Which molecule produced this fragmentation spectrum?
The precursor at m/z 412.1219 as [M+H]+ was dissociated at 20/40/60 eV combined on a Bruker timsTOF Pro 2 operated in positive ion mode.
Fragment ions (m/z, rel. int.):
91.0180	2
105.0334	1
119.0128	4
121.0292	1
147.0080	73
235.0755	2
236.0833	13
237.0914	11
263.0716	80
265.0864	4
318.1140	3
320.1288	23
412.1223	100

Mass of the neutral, [M+H]+ basis: 412.1219 - 1.0073 = 411.1146 Da
Elemental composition C22H21NO5S (+1.4 ppm, RDBE 13), picked from 187 formulas within 10 ppm.
Main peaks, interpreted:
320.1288 C20H18NO3+, loss of C2H4O2S
318.1140 C20H16NO3+, loss of C2H6O2S
265.0864 C17H13O3+, loss of C5H9NO2S
263.0716 C17H11O3+, loss of C5H11NO2S
237.0914 C16H13O2+, loss of C6H9NO3S
236.0833 C16H12O2+, loss of C6H10NO3S
Substructures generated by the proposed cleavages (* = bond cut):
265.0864 *C(=O)c1cccc2c(=O)c(C)c(-c3ccccc3)oc12
263.0716 *C(=O)c1cccc2c(=O)c(C)c(-c3ccccc3)oc12
237.0914 *c1cccc2c(=O)c(C)c(-c3ccccc3)oc12
236.0833 *c1cccc2c(=O)c(C)c(-c3ccccc3)oc12
This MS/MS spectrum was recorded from c1ccccc1-c1oc2c(C(=O)NCC3CCS(=O)(=O)C3)cccc2c(=O)c1C, which has the formula C22H21NO5S.
